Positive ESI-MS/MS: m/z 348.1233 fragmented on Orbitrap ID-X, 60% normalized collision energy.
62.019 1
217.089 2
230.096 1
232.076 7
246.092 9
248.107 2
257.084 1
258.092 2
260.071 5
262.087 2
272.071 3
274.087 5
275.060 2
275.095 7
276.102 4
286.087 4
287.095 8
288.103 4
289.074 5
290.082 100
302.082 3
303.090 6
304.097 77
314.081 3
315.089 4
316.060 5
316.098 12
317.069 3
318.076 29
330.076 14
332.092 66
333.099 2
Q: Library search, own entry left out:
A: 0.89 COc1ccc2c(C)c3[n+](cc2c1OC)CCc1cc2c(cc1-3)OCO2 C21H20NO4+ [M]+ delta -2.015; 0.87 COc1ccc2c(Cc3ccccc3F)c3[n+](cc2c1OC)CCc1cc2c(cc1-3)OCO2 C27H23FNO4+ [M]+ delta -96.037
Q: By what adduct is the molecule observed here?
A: [M]+
Q: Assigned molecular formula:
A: C21H18NO4+
Q: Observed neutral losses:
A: CH4O (methanol) to 316.098
Q: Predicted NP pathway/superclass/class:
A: Alkaloids; Tyrosine alkaloids
Q: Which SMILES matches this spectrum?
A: COc1ccc2c(c[n+](C)c3c4cc5c(cc4ccc23)OCO5)c1OC
Q: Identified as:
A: chelerythrine
Q: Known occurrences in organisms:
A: Sanguinaria canadensis, Eschscholzia californica, Chelidonium majus and others
